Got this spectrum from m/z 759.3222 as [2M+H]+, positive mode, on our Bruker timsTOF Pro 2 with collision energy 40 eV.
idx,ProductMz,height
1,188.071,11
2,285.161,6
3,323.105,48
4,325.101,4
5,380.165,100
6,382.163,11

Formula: C18H25N3O4S
Rdbe: 8
Groups: amide; sulfonamide; benzene ring
Smiles: O=S(C)(=O)NC1CCCCC1NC(=O)c1ccc(C(=O)NC2CC2)cc1
